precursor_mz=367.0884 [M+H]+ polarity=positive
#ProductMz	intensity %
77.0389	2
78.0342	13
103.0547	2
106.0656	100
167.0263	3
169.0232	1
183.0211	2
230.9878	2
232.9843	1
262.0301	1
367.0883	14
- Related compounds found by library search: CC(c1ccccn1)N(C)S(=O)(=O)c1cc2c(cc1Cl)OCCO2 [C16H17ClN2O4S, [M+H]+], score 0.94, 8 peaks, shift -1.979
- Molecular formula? C17H19ClN2O3S
- Which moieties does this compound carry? sulfonamide; benzene ring; pyridine; aryl chloride
- SMILES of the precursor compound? CC1Cc2cc(S(=O)(=O)N(C)C(C)c3ccccn3)cc(Cl)c2O1
- Instrument: Bruker timsTOF Pro 2
- Which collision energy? 20/40/60 eV combined
- CCS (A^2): 186.3
